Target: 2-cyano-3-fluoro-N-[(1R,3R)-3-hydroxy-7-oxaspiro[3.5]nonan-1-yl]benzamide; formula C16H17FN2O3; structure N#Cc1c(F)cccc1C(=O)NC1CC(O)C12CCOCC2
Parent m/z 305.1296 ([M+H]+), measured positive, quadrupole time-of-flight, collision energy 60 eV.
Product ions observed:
strong (>30%): 120.025 [C7H3FN+] 148.022
medium (5-30%): 77.039 100.019 165.046 [C8H6FN2O+]
weak (<5%): 91.055
Collision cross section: 162.9
